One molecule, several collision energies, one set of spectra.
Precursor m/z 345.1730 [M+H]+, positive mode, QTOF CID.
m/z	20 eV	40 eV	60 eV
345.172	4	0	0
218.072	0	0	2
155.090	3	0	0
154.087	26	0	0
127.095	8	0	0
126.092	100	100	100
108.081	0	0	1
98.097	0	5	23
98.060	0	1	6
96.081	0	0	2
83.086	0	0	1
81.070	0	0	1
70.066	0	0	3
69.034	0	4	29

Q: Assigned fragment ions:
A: 154.087 C8H12NO2+, 126.092 C7H12NO+, 98.097 C6H12N+, 69.034 C4H5O+
Q: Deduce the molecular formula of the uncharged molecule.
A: C18H21FN4O2
Q: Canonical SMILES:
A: CCC(C(=O)Nc1ccc(-n2cc(C)cn2)c(F)c1)N1CCCC1=O
